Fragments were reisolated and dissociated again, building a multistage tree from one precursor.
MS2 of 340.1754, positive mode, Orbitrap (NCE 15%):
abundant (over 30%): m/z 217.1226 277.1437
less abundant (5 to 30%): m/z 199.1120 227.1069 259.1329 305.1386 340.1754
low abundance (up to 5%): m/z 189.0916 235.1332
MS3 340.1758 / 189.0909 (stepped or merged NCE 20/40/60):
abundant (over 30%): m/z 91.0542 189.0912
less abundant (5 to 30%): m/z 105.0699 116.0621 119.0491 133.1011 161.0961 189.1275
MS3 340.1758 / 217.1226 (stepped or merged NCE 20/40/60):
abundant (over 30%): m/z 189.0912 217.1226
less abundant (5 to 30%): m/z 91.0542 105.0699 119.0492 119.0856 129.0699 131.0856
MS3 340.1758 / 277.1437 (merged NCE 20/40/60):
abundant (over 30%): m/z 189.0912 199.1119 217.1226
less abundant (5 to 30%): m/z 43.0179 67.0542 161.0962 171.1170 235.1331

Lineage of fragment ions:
C17H26NO6+, minus C5H13NO4 gives C12H13O2+
C17H26NO6+, minus C3H9NO4 gives C14H17O2+
C17H26NO6+, minus CH5NO2 gives C16H21O4+
Note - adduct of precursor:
[M+NH4]+
Deduce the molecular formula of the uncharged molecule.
C17H22O6
Class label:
Lipids and lipid-like molecules > Prenol lipids > Terpene lactones
Metabolite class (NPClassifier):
Terpenoids / Sesquiterpenoids / Guaiane sesquiterpenoids
Name:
Solstitialin A 13-acetate
Proposed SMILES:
C=C1CCC2C(OC(=O)C2(O)COC(C)=O)C2C(=C)C(O)CC12
In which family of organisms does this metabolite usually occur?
Asteraceae
